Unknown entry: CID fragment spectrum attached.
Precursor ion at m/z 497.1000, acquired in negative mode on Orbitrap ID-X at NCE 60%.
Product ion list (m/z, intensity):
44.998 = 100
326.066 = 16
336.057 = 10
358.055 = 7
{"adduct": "[M+HCOO]-", "neutral_mass": "452.1018", "precursor_ion": "C22H20F3N2O6S-", "fragments": "44.998 CHO2-", "formula": "C21H19F3N2O4S", "rdbe": "12", "groups": "ester, sulfone, benzene ring, pyrazole, trifluoromethyl", "smiles": "c1(-c2cc(C(F)(F)F)nn2CC(=O)OCC)ccc(-c2cccc(S(C)(=O)=O)c2)cc1", "name": "Rovazolac"}
